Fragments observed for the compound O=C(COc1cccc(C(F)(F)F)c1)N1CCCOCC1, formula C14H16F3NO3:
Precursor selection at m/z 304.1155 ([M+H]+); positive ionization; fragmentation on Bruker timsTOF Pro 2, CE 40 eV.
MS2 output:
x = [70.066, 72.045, 72.082, 74.060, 83.074, 84.082, 85.054, 86.061, 99.068, 100.076, 102.092, 114.092, 126.092, 127.036, 128.071, 145.027, 147.042, 163.037, 175.037]
h = [7, 5, 10, 4, 3, 9, 3, 21, 5, 18, 9, 23, 2, 44, 3, 100, 27, 2, 75]
